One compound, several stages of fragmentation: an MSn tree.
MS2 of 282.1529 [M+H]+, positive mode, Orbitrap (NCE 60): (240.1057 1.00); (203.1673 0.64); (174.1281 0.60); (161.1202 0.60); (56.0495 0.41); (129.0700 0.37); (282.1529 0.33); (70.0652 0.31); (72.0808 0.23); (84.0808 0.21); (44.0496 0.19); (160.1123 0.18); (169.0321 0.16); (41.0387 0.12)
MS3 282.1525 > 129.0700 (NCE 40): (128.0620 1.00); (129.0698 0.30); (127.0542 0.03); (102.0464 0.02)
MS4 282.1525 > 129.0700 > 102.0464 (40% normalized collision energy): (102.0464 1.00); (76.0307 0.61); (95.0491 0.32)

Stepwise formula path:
C15H24NO2S+ -(C5H15NO2S)-> C10H9+ -(C2H3)-> C8H6+
1. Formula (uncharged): C15H23NO2S
2. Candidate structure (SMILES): CCCN1CCC(c2cccc(S(C)(=O)=O)c2)CC1
3. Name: Pridopidine
